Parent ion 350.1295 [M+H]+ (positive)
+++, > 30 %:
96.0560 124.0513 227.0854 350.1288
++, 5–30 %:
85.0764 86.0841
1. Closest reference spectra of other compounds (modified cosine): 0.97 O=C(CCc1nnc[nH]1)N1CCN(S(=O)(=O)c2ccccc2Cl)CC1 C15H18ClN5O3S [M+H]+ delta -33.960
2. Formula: C15H19N5O3S
3. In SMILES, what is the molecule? O=C(CCc1nnc[nH]1)N1CCN(S(=O)(=O)c2ccccc2)CC1
4. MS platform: Bruker timsTOF Pro 2
5. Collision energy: stepped 20/40/60 eV
6. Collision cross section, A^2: 173.9
